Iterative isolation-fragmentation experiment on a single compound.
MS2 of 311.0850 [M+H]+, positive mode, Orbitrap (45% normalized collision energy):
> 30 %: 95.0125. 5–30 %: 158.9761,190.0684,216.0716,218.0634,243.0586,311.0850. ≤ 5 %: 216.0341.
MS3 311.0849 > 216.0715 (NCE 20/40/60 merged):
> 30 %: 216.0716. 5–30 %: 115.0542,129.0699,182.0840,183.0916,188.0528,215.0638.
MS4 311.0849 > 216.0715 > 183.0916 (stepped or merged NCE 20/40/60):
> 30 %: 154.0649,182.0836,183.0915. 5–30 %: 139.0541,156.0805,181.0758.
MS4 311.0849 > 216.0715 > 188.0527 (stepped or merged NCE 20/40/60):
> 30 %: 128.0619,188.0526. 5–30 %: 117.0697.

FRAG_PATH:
C17H15N2O2S+ -(C5H3O2)-> C12H12N2S+ -(HS)-> C12H11N2+
C17H15N2O2S+ -(C5H3O2)-> C12H12N2S+ -(CH2N)-> C11H10NS+
- Composition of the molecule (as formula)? C17H14N2O2S
- Suggested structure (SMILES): Cn1c2c(sc1=NC(=O)c1ccco1)CCc1ccccc1-2
